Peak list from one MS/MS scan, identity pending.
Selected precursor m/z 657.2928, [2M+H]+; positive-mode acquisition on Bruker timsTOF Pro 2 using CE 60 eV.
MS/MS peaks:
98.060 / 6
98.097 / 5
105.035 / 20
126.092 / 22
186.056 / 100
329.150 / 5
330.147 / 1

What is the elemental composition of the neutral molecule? C18H20N2O4. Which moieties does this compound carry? ester, lactam, benzene ring. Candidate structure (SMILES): CCN1CC(COC(=O)c2c(C)noc2-c2ccccc2)CC1=O.
